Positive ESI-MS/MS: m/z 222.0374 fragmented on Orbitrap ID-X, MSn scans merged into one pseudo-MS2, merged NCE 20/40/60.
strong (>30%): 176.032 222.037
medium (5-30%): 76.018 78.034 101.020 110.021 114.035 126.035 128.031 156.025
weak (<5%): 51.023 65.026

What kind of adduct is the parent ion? [M+H]+. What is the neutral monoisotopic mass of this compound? 221.0300. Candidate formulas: C8H6F3NO3 (+0.7 ppm), C14H7NS (+0.9 ppm), C5H11Cl2F2N3 (+1.4 ppm), C5H7F4NO4 (-4.5 ppm); 6 CHNOPSFCl formulas within 5 ppm. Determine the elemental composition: C8H6F3NO3. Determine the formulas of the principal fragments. 176.032 C7H5F3NO+, 156.025 C7H4F2NO+, 76.018 C5H2N+. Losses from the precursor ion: CH2O2 (formic acid (or H2O + CO)) to 176.032. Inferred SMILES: c1cc(C(=O)O)c(=O)n(CC(F)(F)F)c1.
